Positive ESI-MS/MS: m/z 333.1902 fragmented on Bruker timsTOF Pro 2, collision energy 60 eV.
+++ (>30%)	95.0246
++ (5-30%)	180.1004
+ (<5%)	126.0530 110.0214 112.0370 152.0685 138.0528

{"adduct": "[M+H]+", "formula": "C15H23F3N4O", "precursor_ion": "C15H24F3N4O+", "fragments": "180.1004 C8H13F3N+; 126.0530 C4H7F3N+; 110.0214 C3H3F3N+; 95.0246 C4H3N2O+", "rdbe": "5", "smiles": "CC(C)n1nccc1C(=O)NCC1CCN(CC(F)(F)F)CC1", "name": "1-(propan-2-yl)-N-{[1-(2,2,2-trifluoroethyl)piperidin-4-yl]methyl}-1H-pyrazole-5-carboxamide"}
